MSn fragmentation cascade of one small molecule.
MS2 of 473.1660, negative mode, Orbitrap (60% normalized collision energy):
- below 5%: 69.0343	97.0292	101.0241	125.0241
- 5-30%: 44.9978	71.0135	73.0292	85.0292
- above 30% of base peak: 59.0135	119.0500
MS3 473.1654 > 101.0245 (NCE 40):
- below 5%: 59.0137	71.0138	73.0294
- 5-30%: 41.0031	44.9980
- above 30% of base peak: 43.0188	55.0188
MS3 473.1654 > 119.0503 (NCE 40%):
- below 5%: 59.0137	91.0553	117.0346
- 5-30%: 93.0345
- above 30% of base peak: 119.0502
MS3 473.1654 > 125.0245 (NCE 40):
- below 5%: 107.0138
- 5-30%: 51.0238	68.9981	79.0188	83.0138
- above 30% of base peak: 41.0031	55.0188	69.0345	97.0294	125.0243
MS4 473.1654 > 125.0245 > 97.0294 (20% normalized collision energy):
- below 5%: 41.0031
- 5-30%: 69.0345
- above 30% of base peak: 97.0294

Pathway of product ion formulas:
C21H29O12- -(C17H24O9)-> C4H5O3-
C21H29O12- -(C13H22O11)-> C8H7O-
C21H29O12- -(C15H24O9)-> C6H5O3- -(CO)-> C5H5O2-
State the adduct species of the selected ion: [M+HCOO]-
Formula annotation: C20H28O10
Proposed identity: beta-D-Glucopyranoside, 4-ethenylphenyl 6-O-(6-deoxy-alpha-L-mannopyranosyl)-
Annotation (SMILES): C=Cc1ccc(OC2OC(COC3OC(C)C(O)C(O)C3O)C(O)C(O)C2O)cc1
